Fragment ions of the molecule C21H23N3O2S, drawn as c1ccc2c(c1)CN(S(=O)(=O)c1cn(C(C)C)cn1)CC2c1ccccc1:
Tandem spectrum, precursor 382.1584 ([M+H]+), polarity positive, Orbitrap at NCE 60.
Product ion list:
**major (>30%)** 91.0540 [C7H7+]; 115.0540 [C9H7+]; 178.0777 [C14H10+]
**moderate (5-30%)** 117.0573 [C8H7N+]; 130.0650 [C9H8N+]; 165.0698 [C13H9+]; 179.0855 [C14H11+]; 191.0484; 193.1011 [C15H13+]; 199.0172; 208.1122 [C15H14N+]
